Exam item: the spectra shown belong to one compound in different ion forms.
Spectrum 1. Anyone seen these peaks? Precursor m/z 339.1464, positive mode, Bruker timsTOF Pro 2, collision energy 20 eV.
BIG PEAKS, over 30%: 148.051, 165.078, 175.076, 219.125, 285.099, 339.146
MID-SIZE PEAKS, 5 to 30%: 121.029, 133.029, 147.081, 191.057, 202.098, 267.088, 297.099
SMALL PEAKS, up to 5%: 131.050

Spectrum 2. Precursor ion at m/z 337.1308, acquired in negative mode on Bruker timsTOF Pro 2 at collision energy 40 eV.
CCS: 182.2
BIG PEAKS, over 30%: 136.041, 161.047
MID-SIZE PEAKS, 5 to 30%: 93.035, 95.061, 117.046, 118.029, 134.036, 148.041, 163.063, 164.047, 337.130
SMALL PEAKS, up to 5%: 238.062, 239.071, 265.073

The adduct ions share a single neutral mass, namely 338.1391 from 339.1464 as [M+H]+; 338.1381 from 337.1308 as [M-H]-.
State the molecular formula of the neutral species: C18H18N4O3
What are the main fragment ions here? from the [M-H]- precursor, 161.047 C7H5N4O-, 136.041 C7H6NO2-, 134.036 C6H4N3O-, 118.029 C7H4NO-, 93.035 C6H5O-
What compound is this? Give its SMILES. O=C(NCc1nc(-c2ccco2)n[nH]1)c1ccccc1OCC1CC1
